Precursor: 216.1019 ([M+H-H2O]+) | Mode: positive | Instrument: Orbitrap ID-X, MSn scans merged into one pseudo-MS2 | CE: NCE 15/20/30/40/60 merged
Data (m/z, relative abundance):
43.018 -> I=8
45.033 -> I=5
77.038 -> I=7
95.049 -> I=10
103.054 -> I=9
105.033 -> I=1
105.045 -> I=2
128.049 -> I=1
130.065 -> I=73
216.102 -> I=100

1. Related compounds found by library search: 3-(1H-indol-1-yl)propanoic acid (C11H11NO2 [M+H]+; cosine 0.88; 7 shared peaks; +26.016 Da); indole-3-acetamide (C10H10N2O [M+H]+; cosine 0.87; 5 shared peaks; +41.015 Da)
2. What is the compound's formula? C13H15NO3
3. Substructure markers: 77.038 = phenyl
4. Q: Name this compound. 1-Benzoylpiperidine-3-carboxylic acid
5. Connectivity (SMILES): C1C(C(=O)O)CCCN1C(=O)c1ccccc1
